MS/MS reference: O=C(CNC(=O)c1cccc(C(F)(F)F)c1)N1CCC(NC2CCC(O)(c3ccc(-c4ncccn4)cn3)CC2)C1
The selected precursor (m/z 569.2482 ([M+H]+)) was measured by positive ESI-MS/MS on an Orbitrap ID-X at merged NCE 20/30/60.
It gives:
m/e  abundance  ion
68.0495  21  C4H6N+
108.0807  27  C7H10N+
125.1073  44  C7H13N2+
195.0793  40
198.1027  68  C12H12N3+
208.0872  72  C13H10N3+
210.1028  100  C13H12N3+
236.1186  59  C15H14N3+
